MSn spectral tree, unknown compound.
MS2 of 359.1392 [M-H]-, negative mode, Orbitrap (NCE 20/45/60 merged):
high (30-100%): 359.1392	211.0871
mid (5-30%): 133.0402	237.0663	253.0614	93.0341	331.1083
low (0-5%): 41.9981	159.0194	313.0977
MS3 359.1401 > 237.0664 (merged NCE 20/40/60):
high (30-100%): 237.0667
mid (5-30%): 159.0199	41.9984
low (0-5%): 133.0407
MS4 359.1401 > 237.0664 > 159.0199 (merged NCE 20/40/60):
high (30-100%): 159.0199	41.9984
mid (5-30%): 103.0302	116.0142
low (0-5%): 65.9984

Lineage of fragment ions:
C22H19N2O3- -(C8H10O)-> C14H9N2O2- -(C6H6)-> C8H3N2O2-
FORMULA	C22H20N2O3
SMILES	CCOc1ccccc1C(=O)Nc1cccc(NC(=O)c2ccccc2)c1
